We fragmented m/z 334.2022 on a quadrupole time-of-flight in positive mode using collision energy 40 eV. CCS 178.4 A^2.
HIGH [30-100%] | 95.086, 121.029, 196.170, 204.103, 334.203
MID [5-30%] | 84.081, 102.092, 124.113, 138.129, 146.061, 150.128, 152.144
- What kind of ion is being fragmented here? [M+H]+
- Formula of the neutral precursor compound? C19H27NO4
- Which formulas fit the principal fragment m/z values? 204.103 C12H14NO2+, 196.170 C12H22NO+, 95.086 C7H11+
- Annotation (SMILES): c1ccc(OCCN2CC(C)OC3(CCCCC3)C2)c(C(=O)O)c1
- Chemical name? 2-(2-{2-methyl-1-oxa-4-azaspiro[5.5]undecan-4-yl}ethoxy)benzoic acid
